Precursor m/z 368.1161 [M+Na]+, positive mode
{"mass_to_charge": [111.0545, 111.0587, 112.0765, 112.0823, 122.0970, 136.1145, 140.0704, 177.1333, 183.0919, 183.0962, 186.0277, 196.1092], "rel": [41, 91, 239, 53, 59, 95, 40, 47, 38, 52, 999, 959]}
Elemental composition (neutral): C16H19N5O2S. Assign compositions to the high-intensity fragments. 186.0277 C7H5N3NaO2+; 183.0962 C9H15N2S+; 112.0765 C6H10NO+; 111.0545 C5H7N2O+. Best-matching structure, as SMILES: NC(=O)c1cccc(NC(=O)N2CCN(Cc3ccsc3)CC2)n1. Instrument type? Bruker timsTOF Pro 2. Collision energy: 40 eV. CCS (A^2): 267.8.
